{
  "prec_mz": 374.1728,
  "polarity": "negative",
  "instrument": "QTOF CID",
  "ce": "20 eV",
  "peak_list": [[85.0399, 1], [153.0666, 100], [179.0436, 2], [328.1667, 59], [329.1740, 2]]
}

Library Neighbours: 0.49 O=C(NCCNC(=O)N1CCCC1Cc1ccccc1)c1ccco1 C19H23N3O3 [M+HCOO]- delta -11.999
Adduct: [M+HCOO]-
Formula: C18H23N3O3
Rdbe: 9
Groups: amide; urea; benzene ring; furan
Smiles: CC(CCc1ccccc1)NC(=O)NCCNC(=O)c1ccco1
